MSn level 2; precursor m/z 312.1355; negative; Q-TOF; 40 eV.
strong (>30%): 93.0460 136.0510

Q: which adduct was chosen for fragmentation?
[M-H]-
neutral_monoisotopic_mass:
313.1426
Candidate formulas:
C17H19N3O3 (+0.4 ppm), C14H26ClF2NS (-4.7 ppm), C17H19F4N (-8.3 ppm); 36 CHNOPSFCl formulas within 10 ppm
Molecular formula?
C17H19N3O3
Annotate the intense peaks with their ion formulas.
136.0510 C6H6N3O-, 93.0460 C5H5N2-
2D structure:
CCC(CNC(=O)c1cnnc(C)c1)(C(=O)O)c1ccccc1
